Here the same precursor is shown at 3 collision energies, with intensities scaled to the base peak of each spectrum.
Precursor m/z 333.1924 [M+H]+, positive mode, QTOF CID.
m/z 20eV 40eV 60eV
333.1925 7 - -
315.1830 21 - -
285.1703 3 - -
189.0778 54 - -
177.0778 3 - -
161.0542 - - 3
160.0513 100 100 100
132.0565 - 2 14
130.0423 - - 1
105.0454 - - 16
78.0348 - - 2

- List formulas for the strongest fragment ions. 315.1830 C17H23N4O2+; 189.0778 C9H9N4O+; 160.0513 C8H6N3O+; 132.0565 C7H6N3+
- What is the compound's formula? C17H24N4O3
- What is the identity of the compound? N-[2-(4-hydroxyoxan-4-yl)-2-methylpropyl]-5-methylpyrazolo[1,5-a]pyrimidine-3-carboxamide
- Proposed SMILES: Cc1ccn2ncc(C(=O)NCC(C)(C)C3(O)CCOCC3)c2n1
